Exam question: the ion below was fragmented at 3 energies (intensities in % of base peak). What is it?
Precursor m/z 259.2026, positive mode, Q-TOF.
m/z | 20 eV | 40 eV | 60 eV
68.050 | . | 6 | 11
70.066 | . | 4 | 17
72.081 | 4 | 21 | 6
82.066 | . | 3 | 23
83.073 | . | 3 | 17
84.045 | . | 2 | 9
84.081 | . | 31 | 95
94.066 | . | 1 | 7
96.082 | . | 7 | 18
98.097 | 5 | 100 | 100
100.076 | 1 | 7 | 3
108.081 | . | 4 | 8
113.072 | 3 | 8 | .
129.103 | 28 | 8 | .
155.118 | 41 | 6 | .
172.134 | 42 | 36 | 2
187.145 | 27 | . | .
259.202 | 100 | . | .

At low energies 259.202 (C13H27N2O3+) dominates the spectrum; 98.097 (C6H12N+) does so at high energies.
Question: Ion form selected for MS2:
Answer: [M+H]+
Question: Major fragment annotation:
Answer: 187.145 C9H19N2O2+, 172.134 C9H18NO2+, 155.118 C8H15N2O+, 129.103 C6H13N2O+, 98.097 C6H12N+, 96.082 C6H10N+, 84.081 C5H10N+, 83.073 C5H9N+
Question: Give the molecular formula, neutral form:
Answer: C13H26N2O3
Question: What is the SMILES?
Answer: CC1(C)CN(CC(=O)NC(C)C)CC(COC)O1
